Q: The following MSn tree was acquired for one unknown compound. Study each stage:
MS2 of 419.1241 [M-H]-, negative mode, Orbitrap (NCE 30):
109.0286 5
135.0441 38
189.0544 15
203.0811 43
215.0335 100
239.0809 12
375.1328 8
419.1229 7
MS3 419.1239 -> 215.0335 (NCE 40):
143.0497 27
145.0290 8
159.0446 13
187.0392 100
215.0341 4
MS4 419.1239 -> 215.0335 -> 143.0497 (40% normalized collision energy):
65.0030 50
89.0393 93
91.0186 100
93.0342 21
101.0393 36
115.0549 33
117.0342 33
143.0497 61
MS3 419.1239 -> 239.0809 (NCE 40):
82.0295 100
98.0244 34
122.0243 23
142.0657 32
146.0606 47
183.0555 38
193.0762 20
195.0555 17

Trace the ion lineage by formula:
C23H19N2O6- -(C11H12N2O2)-> C12H7O4- -(C2O3)-> C10H7O-
Q: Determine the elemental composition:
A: C23H20N2O6
Q: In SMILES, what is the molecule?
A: Cc1c(CC(=O)NC(Cc2c[nH]c3ccccc23)C(=O)O)c(=O)oc2cc(O)ccc12
Q: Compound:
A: EiM07-20340
